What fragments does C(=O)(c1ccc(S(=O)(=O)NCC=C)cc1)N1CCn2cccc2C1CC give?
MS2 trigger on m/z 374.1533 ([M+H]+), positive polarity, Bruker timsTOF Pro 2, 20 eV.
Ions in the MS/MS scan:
data:
- [108.082, 23, "C7H10N+"]
- [224.038, 27, "C10H10NO3S+"]
- [267.081, 75, "C12H15N2O3S+"]
- [317.097, 4, "C16H17N2O3S+"]
- [357.128, 11, "C19H21N2O3S+"]
- [374.155, 100, "C19H24N3O3S+"]
CCS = 195.5
